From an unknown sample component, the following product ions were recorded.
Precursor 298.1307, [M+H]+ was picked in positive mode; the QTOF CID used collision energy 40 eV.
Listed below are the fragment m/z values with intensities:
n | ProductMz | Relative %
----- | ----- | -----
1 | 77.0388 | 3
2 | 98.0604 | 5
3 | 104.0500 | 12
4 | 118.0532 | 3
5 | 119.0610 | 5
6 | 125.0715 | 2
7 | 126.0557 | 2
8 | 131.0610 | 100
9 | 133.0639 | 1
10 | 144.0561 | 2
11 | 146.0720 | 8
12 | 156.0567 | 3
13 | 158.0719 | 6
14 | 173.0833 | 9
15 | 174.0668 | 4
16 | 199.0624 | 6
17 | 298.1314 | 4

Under [M+H]+, neutral M equals 298.1307 - 1.0073 = 297.1234 Da.
Only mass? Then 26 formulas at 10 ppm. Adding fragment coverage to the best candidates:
C12H16FN5O3 -1.0 ppm, 95%
C13H20N3O3P -2.7 ppm, 90%
C15H15N5O2 +2.9 ppm, 100%
C12H19N5O2S -8.5 ppm, 95%
C10H13F2N9 -9.3 ppm, 89%
Fragment-based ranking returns C15H15N5O2; error = +2.9 ppm, RDBE = 11.
How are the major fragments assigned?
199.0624 C10H7N4O+, loss of C5H9NO
173.0833 C9H9N4+, loss of C6H7NO2
146.0720 C8H8N3+, loss of C7H8N2O2
131.0610 C8H7N2+, loss of C7H9N3O2
119.0610 C7H7N2+, loss of C8H9N3O2
118.0532 C7H6N2+, loss of C8H10N3O2
98.0604 C5H8NO+, loss of C10H8N4O
With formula C15H15N5O2, the structure that explains the spectrum is CN1CCC(c2nc(Cn3cnc4ccccc43)no2)C1=O.
